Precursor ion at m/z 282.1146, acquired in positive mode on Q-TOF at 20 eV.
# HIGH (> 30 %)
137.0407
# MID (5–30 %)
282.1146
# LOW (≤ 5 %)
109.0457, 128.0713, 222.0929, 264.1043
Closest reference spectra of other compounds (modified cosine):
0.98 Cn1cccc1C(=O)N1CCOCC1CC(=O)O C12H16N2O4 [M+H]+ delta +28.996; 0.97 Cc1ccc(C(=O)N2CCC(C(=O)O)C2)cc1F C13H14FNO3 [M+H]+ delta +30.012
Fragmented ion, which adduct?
[M+H]+
Provide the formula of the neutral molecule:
C14H16FNO4
Precursor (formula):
C14H17FNO4+
Translate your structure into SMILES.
Cc1ccc(F)cc1C(=O)N1CCOC(CC(=O)O)C1
